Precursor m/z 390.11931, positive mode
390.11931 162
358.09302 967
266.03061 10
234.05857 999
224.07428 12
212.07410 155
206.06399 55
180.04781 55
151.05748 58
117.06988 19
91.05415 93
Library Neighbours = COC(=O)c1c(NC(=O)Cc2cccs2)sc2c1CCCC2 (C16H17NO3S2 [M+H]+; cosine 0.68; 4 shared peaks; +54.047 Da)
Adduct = [M+H]+
Formula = C20H23NO3S2
Fragments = 358.09302 C19H20NO2S2+, 234.05857 C12H12NO2S+, 212.07410 C10H14NO2S+, 206.06399 C11H12NOS+, 180.04781 C9H10NOS+, 151.05748 C9H11S+, 91.05415 C7H7+
Neutral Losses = CH4O (methanol) to 358.09302
Diagnostic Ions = 91.05415 = benzyl/tropylium
Smiles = COC(=O)c1c(NC(=O)C(C)SCc2ccccc2)sc2c1CCCC2
Name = methyl 2-{[2-(benzylsulfanyl)propanoyl]amino}-4,5,6,7-tetrahydro-1-benzothiophene-3-carboxylate
Instrument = Orbitrap ID-X
Collision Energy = NCE 15
